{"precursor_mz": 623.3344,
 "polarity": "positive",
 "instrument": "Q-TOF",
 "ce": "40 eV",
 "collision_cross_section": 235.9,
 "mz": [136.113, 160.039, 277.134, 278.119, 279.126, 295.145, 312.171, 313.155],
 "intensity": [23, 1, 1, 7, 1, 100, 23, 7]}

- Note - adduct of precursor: [2M+H]+
- Exact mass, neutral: 311.1634
- Formula: C18H21N3O2
- Major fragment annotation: 312.171 C18H22N3O2+; 295.145 C18H19N2O2+; 136.113 C9H14N+
- how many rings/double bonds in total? 10
- Does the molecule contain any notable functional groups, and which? amide; urea; benzene ring
- Write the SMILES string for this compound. NC(=O)c1cccc(CNC(=O)NCCCc2ccccc2)c1
